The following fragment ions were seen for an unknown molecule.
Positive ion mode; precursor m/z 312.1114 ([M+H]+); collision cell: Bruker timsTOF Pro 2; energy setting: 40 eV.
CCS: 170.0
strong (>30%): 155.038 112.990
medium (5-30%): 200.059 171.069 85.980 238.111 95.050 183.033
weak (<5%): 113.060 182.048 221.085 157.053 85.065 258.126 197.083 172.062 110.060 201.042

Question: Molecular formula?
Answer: C14H18ClN3O3
Question: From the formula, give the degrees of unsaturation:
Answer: 7
Question: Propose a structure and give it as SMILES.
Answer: CC(C)c1ncc(Cl)c(C(=O)NC(C)(C(=O)O)C2CC2)n1
